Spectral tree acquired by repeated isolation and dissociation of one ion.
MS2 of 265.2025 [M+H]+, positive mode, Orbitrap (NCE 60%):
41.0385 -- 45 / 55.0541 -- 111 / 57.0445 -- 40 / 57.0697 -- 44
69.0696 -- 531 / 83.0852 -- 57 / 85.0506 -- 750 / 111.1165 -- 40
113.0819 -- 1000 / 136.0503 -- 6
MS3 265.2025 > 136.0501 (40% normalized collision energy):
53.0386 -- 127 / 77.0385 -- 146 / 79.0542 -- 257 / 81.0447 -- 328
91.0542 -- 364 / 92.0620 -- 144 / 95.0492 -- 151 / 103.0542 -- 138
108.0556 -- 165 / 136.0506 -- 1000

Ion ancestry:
C14H25N4O+ -(C8H19N)-> C6H6N3O+
Empirical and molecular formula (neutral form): C14H24N4O. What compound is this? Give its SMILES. CCn1cnnc1NC(=O)CC1CCCCC1(C)C.
